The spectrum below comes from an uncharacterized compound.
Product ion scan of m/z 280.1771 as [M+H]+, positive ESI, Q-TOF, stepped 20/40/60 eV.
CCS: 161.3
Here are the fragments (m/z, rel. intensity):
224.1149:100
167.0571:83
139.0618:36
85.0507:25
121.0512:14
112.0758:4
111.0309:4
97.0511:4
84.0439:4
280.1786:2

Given [M+H]+, one obtains M = 280.1771 - 1.0073 = 279.1698 Da.
The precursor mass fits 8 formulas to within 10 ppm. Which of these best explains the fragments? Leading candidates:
C13H21N5O2 +1.1 ppm, 100%
C11H26N3O3P -4.9 ppm, 100%
C12H26ClN3O2 -5.5 ppm, 96%
Parsimony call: C13H21N5O2 (+1.1 ppm, RDBE 6) beats C11H26N3O3P, which covers the fragments equally but needs more heteroatom kinds.
Fragment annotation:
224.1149 C9H14N5O2+, loss of butene (C4H8)
167.0571 C6H7N4O2+, loss of C7H15N
139.0618 C5H7N4O+, loss of C8H15NO
121.0512 C5H5N4+, loss of C8H17NO2
112.0758 C6H10NO+, loss of C7H12N4O
111.0309 C3H3N4O+, loss of C10H19NO
97.0511 C3H5N4+, loss of C10H17NO2
85.0507 C2H5N4+, loss of C11H17NO2
84.0439 C4H6NO+, loss of C9H16N4O
Parts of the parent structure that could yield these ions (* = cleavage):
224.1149 *n1ncnc1NC(=O)C1CC(=O)N(CC)C1
112.0758 *C1CC(=O)N(CC)C1
111.0309 *C(=O)Nc1ncnn1*
85.0507 *Nc1ncnn1*
Final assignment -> N-(1-tert-butyl-1H-1,2,4-triazol-5-yl)-1-ethyl-5-oxopyrrolidine-3-carboxamide, C13H21N5O2, CCN1CC(C(=O)Nc2ncnn2C(C)(C)C)CC1=O
